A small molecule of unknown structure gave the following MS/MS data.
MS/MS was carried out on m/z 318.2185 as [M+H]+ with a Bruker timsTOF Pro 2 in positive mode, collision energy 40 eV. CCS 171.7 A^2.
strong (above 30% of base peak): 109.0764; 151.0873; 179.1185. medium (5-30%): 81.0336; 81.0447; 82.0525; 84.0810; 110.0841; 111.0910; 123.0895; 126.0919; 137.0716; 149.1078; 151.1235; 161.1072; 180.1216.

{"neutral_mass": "317.2103", "precursor_ion": "C18H28N3O2+", "fragments": "179.1185 C10H15N2O+; 151.0873 C8H11N2O+; 109.0764 C6H9N2+", "formula": "C18H27N3O2", "rdbe": "7", "groups": "secondary amine, furan, imidazole", "smiles": "CCn1ccnc1C1OCCCC1NC(C)CCc1ccco1"}
